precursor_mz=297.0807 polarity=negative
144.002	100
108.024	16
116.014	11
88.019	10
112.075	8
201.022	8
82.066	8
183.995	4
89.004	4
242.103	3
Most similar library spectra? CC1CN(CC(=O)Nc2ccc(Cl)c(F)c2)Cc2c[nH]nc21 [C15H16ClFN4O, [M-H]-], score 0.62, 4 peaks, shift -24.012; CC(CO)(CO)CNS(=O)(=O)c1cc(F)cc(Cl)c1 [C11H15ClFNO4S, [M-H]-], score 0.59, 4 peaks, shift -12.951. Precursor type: [M-H]-. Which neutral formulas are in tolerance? C13H16FN2O3P (-0.9 ppm), C14H16ClFN2O2 (-1.5 ppm), C15H19FOS2 (+6.2 ppm), C12H15ClF4N2 (+6.7 ppm), C12H17F3O3S (+9.8 ppm); 46 CHNOPSFCl formulas within 10 ppm. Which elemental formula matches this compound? C14H16ClFN2O2. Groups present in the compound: amide, lactam, benzene ring, aryl fluoride, aryl chloride. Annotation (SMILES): c1cc(NC(=O)CN2CCCCCC2=O)cc(Cl)c1F. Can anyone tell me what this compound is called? N-(3-chloro-4-fluorophenyl)-2-(2-oxoazepan-1-yl)acetamide. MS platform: Bruker timsTOF Pro 2. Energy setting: 60 eV. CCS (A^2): 170.0.
